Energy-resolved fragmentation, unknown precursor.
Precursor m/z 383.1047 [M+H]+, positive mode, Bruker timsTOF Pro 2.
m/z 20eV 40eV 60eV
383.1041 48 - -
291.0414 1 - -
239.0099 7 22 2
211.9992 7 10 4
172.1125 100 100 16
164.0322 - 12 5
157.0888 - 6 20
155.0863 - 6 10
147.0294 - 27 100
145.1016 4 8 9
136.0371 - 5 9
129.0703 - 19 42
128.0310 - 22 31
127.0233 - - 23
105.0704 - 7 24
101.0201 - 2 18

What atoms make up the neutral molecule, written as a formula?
C18H17F3N2O2S
Structure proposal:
Cc1cccc(C2=CCN(S(=O)(=O)c3ccc(C(F)(F)F)nc3)CC2)c1
Best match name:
5-{[4-(3-methylphenyl)-1,2,3,6-tetrahydropyridin-1-yl]sulfonyl}-2-(trifluoromethyl)pyridine
